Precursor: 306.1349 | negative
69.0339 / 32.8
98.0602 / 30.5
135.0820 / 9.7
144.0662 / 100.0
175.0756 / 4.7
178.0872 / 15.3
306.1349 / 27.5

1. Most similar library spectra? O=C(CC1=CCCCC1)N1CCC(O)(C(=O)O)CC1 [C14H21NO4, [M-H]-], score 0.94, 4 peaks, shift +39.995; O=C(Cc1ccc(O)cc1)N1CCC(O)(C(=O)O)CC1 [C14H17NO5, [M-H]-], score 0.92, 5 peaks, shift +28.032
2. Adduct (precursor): [M-H]-
3. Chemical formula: C16H21NO5
4. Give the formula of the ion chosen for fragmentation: C16H20NO5-
5. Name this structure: 4-hydroxy-1-[2-(3-methoxyphenyl)propanoyl]piperidine-4-carboxylic acid
6. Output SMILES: COc1cccc(C(C)C(=O)N2CCC(O)(C(=O)O)CC2)c1
7. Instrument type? Bruker timsTOF Pro 2
8. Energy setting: 40 eV
9. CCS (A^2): 173.2
